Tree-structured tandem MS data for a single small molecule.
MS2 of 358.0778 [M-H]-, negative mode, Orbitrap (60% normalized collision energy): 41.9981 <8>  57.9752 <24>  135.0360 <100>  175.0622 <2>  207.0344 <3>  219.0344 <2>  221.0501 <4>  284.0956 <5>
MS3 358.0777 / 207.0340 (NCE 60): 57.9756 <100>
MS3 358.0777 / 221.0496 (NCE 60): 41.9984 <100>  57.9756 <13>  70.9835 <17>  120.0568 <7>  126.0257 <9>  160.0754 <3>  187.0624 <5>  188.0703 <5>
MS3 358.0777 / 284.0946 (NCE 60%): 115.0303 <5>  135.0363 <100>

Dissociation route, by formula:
C16H13FN5O2S-, minus C8H6FNO gives C8H7N4OS-
C16H13FN5O2S-, minus C7H4FNO gives C9H9N4OS-
1. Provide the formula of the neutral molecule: C16H14FN5O2S
2. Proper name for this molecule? 2-[(6,7-dimethyl-4-oxo-3,4-dihydropteridin-2-yl)sulfanyl]-N-(4-fluorophenyl)acetamide
3. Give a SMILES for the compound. Cc1nc2nc(SCC(=O)Nc3ccc(F)cc3)[nH]c(=O)c2nc1C
